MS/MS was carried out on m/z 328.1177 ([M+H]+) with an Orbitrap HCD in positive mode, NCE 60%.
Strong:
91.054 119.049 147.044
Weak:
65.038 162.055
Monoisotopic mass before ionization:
327.1107
What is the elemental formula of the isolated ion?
C18H18NO5+
Formula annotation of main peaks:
147.044 C9H7O2+; 119.049 C8H7O+; 91.054 C7H7+
Ion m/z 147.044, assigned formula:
C9H7O2+
Q: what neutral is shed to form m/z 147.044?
C9H11NO3
Are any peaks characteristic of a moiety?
147.044 = coumaroyl acylium; 91.054 = benzyl/tropylium
Candidate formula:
C18H17NO5
What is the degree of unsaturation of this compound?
11
What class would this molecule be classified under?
Amino acids, peptides, and analogues
Functional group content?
carboxylic acid, amide, phenol, benzene ring
Deduced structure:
c1(O)ccc(CC(NC(=O)C=Cc2ccc(O)cc2)C(=O)O)cc1
Which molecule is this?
(2S)-3-(4-hydroxyphenyl)-2-[3-(4-hydroxyphenyl)prop-2-enamido]propanoic acid
Organisms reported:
Theobroma cacao, Allium atroviolaceum
